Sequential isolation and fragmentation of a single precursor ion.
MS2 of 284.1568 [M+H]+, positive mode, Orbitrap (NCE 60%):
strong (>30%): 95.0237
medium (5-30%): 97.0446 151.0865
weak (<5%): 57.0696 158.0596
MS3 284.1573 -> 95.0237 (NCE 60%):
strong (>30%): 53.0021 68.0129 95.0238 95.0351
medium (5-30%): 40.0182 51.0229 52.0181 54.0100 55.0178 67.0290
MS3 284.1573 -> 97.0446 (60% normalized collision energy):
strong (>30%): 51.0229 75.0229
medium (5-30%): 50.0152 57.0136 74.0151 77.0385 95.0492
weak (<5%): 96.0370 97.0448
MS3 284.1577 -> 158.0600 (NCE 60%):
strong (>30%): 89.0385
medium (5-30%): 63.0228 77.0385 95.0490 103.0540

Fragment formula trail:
C14H20F2N3O+ -(C10H17F2N)-> C4H3N2O+
C14H20F2N3O+ -(C8H14FN3O)-> C6H6F+
Elemental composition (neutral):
C14H19F2N3O
In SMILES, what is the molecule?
CC(C)Cn1cc(C(=O)N2CC3(C2)CC(F)(F)C3)cn1
